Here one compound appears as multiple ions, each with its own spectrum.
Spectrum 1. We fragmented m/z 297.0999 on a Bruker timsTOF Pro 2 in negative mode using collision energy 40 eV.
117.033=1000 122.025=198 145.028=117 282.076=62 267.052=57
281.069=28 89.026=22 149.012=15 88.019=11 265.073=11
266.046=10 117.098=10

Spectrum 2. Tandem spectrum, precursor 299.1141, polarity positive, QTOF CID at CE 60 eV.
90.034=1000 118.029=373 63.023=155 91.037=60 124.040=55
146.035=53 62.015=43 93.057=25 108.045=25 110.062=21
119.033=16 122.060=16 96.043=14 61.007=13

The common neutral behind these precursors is 298.1072 from 297.0999 as [M-H]-; 298.1068 from 299.1141 as [M+H]+.
FORMULA	C15H14N4O3
FRAGMENTS	from the [M+H]+ precursor, 146.035 C7H4N3O+; 118.029 C7H4NO+; 90.034 C6H4N+
NAME	N-(2,4-dimethoxyphenyl)-1H-1,2,3-benzotriazole-5-carboxamide
SMILES	COc1ccc(NC(=O)c2ccc3[nH]nnc3c2)c(OC)c1
